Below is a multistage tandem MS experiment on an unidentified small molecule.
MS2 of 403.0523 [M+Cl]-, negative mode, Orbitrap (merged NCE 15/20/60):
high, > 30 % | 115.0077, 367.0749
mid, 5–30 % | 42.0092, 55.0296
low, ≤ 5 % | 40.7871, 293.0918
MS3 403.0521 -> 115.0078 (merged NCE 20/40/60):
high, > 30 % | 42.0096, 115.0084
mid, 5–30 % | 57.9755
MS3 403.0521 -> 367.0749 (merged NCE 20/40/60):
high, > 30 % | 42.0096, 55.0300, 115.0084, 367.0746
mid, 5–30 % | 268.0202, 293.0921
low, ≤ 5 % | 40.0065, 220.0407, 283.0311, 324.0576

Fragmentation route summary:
C14H17Cl2N6O2S- -(C12H14Cl2N2O2)-> C2H3N4S-
C14H17Cl2N6O2S- -(ClH)-> C14H16ClN6O2S-
What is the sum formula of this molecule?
C14H17ClN6O2S
Any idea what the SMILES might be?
Cn1nnnc1SCC(=O)Nc1cc(Cl)ccc1N1CCOCC1
Known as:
N-[5-chloro-2-(morpholin-4-yl)phenyl]-2-[(1-methyl-1H-tetrazol-5-yl)sulfanyl]acetamide
